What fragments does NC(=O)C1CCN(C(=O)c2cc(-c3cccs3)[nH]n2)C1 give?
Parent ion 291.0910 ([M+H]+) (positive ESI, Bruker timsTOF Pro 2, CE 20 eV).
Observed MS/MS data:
{"peakList": [[97.0758, 2, "C5H9N2+"], [98.0604, 4, "C5H8NO+"], [115.0868, 32, "C5H11N2O+"], [177.0122, 100, "C8H5N2OS+"], [179.0068, 6], [274.0646, 16, "C13H12N3O2S+"], [291.0917, 82, "C13H15N4O2S+"]]}
